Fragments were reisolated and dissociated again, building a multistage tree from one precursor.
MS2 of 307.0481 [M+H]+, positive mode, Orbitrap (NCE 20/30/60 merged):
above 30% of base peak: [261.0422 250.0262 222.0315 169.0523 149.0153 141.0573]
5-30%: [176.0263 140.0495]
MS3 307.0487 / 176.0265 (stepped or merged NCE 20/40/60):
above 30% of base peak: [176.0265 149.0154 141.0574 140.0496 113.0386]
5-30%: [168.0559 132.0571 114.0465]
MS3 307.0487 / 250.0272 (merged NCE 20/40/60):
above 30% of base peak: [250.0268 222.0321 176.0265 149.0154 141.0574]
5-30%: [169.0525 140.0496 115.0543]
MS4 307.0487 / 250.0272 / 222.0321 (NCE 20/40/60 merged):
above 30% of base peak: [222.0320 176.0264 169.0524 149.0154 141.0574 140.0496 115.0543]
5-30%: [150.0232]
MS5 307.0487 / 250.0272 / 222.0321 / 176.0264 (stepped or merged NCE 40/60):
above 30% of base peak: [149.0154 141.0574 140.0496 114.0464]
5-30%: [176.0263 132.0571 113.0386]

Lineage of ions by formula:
C14H12ClN2O4+, minus C4H5NO4 gives C10H7ClN+
C14H12ClN2O4+, minus C2H3NO gives C12H9ClNO3+, minus CO gives C11H9ClNO2+, minus CH2O2 gives C10H7ClN+
FORMULA	C14H11ClN2O4
SMILES	O=C(O)CNC(=O)c1ncc(-c2cccc(Cl)c2)cc1O
NAME	Vadadustat
